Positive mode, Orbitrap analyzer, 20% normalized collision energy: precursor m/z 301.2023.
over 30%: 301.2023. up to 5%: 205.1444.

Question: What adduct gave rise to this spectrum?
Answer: [M+H]+
Question: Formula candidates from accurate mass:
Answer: C17H24N4O (0.0 ppm), C17H32S2 (+1.6 ppm), C14H25FN4O2 (-3.8 ppm), C12H24F4N4 (+4.4 ppm), C16H28O5 (+4.5 ppm); 6 CHNOPSFCl formulas within 5 ppm
Question: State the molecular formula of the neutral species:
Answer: C17H24N4O
Question: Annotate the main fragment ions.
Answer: 205.1444 C11H17N4+
Question: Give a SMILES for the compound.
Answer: C1CCC(C(=O)N2CC3CN(c4cc(C)ncn4)CC3C2)C1
